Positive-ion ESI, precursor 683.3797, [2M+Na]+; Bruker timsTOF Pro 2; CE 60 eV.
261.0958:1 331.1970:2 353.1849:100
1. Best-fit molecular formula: C19H26N2O3
2. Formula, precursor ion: C38H52N4NaO6+
